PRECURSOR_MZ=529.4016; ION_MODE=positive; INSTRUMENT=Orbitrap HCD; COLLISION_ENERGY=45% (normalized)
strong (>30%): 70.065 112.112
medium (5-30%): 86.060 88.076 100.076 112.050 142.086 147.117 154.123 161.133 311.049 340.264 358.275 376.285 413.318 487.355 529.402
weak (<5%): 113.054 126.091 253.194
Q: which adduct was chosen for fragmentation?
[M]+
Composition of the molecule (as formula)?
C32H53N2O4+
Assign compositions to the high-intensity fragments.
487.355 C29H47N2O4+, 358.275 C23H36NO2+, 112.112 C7H14N+, 88.076 C4H10NO+, 70.065 C4H8N+
Assign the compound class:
Steroid esters
Q: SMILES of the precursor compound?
C=CC[N+]1(C2CC3C4CCC5CC(O)C(N6CCOCC6)CC5(C)C4CCC3(C)C2OC(C)=O)CCCC1
What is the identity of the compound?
Rocuronium
